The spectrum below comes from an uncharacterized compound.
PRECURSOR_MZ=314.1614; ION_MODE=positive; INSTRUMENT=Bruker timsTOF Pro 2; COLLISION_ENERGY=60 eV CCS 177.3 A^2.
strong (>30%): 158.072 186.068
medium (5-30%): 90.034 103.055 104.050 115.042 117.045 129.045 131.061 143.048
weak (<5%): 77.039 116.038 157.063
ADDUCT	[M+H]+
NEUTRAL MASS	313.1539
DIAGNOSTIC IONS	77.039 = phenyl
FORMULA	C16H19N5O2
SMILES	Cn1cnc(-c2ccc(C(=O)N3CCNC(=O)C3(C)C)cc2)n1
